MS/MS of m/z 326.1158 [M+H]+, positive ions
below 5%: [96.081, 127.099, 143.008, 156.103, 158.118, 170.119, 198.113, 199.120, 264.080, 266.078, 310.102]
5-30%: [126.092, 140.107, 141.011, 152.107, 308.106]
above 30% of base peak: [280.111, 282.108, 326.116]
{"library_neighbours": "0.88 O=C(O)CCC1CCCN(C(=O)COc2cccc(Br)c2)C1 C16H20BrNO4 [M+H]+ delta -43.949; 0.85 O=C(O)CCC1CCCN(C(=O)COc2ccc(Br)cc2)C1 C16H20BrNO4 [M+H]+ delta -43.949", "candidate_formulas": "C15H20FN3S2 (+0.8 ppm), C16H20ClNO4 (+1.3 ppm), C16H21Cl2N3 (-8.4 ppm), C9H19N5O6S (+9.0 ppm); 56 CHNOPSFCl formulas within 10 ppm", "formula": "C16H20ClNO4", "fragments": "280.111 C15H19ClNO2+, 141.011 C7H6ClO+, 140.107 C8H14NO+", "smiles": "O=C(O)CCC1CCCN(C(=O)COc2ccccc2Cl)C1", "instrument": "Bruker timsTOF Pro 2", "collision_energy": "20 eV", "ccs": "172.1"}
